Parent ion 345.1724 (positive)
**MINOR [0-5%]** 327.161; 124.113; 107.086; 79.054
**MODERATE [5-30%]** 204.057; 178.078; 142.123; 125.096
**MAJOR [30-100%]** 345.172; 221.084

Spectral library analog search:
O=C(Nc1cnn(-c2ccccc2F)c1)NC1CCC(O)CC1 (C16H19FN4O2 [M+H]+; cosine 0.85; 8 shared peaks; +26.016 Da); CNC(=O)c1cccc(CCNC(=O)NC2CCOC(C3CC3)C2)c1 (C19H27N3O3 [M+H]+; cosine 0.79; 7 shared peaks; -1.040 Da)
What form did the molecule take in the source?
[M+H]+
What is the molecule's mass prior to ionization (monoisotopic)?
344.1649
State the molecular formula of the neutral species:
C18H21FN4O2
Note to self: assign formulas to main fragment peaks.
221.084 C10H10FN4O+, 204.057 C10H7FN3O+, 178.078 C9H9FN3+, 142.123 C8H16NO+, 125.096 C8H13O+, 107.086 C8H11+
Does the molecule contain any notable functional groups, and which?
urea; benzene ring; pyrazole; aryl fluoride
Propose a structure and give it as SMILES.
O=C(Nc1cnn(-c2ccccc2F)c1)NC1CCCC2OCCC12
MS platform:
Bruker timsTOF Pro 2
Energy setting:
20 eV
Collision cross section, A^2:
190.9
